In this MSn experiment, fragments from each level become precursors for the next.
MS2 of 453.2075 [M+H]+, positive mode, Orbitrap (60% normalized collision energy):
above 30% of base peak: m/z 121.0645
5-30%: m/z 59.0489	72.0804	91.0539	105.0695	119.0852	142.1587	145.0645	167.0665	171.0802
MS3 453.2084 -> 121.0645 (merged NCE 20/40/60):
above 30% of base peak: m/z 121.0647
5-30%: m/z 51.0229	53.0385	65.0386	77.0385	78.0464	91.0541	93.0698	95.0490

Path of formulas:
C24H31F2O6+ -(C16H22F2O5)-> C8H9O+
{"formula": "C24H30F2O6", "smiles": "CC1(C)OC2CC3C4CC(F)C5=CC(=O)C=CC5(C)C4(F)C(O)CC3(C)C2(C(=O)CO)O1", "name": "Fluocinolone acetonide"}
